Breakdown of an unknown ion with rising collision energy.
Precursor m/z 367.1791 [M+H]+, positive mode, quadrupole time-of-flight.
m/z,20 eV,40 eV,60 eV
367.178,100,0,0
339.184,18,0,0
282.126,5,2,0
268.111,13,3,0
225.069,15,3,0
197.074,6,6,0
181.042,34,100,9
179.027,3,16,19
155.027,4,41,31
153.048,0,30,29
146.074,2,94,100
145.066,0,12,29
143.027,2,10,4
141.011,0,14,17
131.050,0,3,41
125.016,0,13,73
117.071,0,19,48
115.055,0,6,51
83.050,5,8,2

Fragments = 339.184 C18H28ClN2O2+, 268.111 C14H19ClNO2+, 225.069 C12H14ClO2+, 181.042 C10H10ClO+, 179.027 C10H8ClO+, 155.027 C8H8ClO+, 153.048 C9H10Cl+, 145.066 C10H9O+
Formula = C19H27ClN2O3
Smiles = CCN1CCCN(Cc2cc(Cl)ccc2OCC2CCCO2)CC1=O
